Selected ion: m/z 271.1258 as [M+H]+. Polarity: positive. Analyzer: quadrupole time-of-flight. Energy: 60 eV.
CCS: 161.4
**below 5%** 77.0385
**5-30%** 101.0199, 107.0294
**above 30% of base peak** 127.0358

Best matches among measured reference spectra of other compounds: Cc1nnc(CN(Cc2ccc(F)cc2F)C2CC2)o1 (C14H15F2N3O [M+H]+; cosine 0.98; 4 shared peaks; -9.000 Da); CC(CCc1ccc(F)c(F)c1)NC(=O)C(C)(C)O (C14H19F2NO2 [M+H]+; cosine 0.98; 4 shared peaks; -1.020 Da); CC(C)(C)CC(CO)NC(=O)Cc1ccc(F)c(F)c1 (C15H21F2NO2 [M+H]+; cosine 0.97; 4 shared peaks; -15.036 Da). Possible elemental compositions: C14H20FO2P (+0.1 ppm), C6H16F2N8S (-0.5 ppm), C13H16F2N2O2 (+2.0 ppm), C8H19FN4O3S (+8.6 ppm); 20 CHNOPSFCl formulas within 10 ppm. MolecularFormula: C13H16F2N2O2. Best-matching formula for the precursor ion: C13H17F2N2O2+. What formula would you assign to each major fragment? 127.0358 C7H5F2+, 107.0294 C7H4F+, 77.0385 C6H5+. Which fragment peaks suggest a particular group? 77.0385 = phenyl. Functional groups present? amide; secondary amine; benzene ring; morpholine; aryl fluoride. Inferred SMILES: O=C(CNCc1ccc(F)cc1F)N1CCOCC1.
